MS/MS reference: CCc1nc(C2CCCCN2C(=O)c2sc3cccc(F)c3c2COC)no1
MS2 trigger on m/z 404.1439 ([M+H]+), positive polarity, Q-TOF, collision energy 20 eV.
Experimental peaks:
Major: [274.070 [C15H13FNOS+] 275.077]
Moderate: [107.017 124.030 173.078 252.128 270.070 302.176 372.123]
